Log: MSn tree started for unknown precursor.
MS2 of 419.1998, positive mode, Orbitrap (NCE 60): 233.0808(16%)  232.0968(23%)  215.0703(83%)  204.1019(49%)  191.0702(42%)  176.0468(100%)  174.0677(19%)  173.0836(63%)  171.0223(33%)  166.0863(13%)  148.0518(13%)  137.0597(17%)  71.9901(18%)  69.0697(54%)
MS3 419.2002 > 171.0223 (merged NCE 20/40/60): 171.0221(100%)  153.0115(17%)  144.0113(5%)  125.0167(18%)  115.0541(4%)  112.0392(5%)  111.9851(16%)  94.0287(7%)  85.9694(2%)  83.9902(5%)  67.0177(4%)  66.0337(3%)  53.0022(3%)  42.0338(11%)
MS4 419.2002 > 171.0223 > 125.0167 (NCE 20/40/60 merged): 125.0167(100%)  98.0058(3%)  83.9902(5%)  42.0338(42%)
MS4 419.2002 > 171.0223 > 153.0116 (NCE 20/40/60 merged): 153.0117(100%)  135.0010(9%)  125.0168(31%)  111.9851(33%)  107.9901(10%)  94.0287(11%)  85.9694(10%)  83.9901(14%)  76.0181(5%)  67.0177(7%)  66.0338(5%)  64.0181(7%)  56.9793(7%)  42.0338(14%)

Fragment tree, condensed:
C22H31N2O4S+ -(C16H24O2)-> C6H7N2O2S+ -(CH2O2)-> C5H5N2S+
C22H31N2O4S+ -(C16H24O2)-> C6H7N2O2S+ -(H2O)-> C6H5N2OS+
Adduct: [M+H]+
Formula: C22H30N2O4S
Smiles: COc1ccc(OC)c(C2NC(=S)NC(C)=C2C(=O)OC2CCC(C)C(C)C2)c1
Name: 3,4-dimethylcyclohexyl 4-(2,5-dimethoxyphenyl)-6-methyl-2-thioxo-1,2,3,4-tetrahydropyrimidine-5-carboxylate
